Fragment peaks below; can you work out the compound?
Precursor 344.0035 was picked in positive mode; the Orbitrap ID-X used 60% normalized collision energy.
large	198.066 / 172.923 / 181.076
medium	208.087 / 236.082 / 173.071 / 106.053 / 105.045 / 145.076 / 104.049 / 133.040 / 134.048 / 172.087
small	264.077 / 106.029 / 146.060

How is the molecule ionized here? [M+H]+. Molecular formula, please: C15H10BrN3O2. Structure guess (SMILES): O=C(Nc1cnc(-c2ccccc2)nc1)c1ccc(Br)o1.
